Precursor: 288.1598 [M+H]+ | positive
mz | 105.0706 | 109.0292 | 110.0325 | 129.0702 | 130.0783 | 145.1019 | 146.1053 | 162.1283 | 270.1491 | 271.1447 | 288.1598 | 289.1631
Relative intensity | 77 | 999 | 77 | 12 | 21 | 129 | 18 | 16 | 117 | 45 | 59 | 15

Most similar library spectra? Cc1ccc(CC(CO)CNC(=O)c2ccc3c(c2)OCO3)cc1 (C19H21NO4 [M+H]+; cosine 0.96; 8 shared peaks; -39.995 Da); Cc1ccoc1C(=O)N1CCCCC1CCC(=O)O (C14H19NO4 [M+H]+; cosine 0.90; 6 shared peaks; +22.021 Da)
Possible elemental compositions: C17H21NO3 (+1.3 ppm), C11H22N5O2P (+4.9 ppm), C10H18FN7O2 (+6.7 ppm); 16 CHNOPSFCl formulas within 10 ppm
Which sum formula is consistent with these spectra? C17H21NO3
Note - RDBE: 8
Inferred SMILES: Cc1ccc(CC(CO)CNC(=O)c2ccoc2C)cc1
Instrument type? Bruker timsTOF Pro 2
CE: stepped 20/40/60 eV
Collision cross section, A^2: 164.4
